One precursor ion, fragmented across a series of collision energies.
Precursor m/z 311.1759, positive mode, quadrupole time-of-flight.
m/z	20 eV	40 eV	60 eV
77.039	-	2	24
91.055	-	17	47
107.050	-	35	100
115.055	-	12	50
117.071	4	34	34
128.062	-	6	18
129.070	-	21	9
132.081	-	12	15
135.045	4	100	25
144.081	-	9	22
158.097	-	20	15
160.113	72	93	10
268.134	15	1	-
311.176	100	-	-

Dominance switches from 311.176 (C19H23N2O2+) to 107.050 (C7H7O+) across the collision energy range.
Q: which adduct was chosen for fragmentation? [M+H]+. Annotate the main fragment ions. 268.134 C17H18NO2+; 160.113 C11H14N+; 158.097 C11H12N+; 144.081 C10H10N+; 135.045 C8H7O2+; 132.081 C9H10N+; 129.070 C10H9+; 128.062 C10H8+. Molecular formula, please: C19H22N2O2. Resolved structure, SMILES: CN1CCC(NCc2ccc(C(=O)O)cc2)C1c1ccccc1.
